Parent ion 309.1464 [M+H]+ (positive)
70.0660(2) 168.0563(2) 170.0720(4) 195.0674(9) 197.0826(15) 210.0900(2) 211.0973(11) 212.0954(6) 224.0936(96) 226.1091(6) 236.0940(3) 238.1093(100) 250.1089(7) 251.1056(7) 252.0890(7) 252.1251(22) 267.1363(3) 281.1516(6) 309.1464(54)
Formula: C16H16N6O
Fragments: 252.1251 C14H14N5+; 238.1093 C13H12N5+; 224.0936 C12H10N5+; 197.0826 C11H9N4+; 195.0674 C11H7N4+
Smiles: CN1CCN(c2ncnc3c2ncn3-c2ccccc2)CC1=O
Instrument: Bruker timsTOF Pro 2
Collision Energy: 40 eV
Ccs: 176.3
